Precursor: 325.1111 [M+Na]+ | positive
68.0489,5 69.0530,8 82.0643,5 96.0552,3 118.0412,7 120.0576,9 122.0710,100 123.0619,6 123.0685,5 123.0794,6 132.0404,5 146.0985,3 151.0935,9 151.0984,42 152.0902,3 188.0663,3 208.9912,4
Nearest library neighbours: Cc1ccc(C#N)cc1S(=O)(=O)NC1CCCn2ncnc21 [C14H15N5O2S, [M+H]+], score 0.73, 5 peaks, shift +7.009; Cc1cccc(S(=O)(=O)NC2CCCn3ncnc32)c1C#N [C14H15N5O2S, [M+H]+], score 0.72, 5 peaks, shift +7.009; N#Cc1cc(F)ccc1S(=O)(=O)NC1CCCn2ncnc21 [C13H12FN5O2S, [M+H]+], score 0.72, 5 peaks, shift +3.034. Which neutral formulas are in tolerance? C10H13F3N8 (+1.2 ppm), C9H17F3N4O4 (+5.6 ppm), C8H19FN4O7 (-6.3 ppm), C11H23FO6S (+6.4 ppm); 39 CHNOPSFCl formulas within 10 ppm. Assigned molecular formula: C10H13F3N8. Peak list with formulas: 151.0984 C7H11N4+; 122.0710 C6H8N3+; 118.0412 C6H4N3+. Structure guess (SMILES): n1nnn(CC(F)(F)F)c1CN1CCCC1c1ncn[nH]1. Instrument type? Bruker timsTOF Pro 2. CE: 40 eV. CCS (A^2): 168.1.
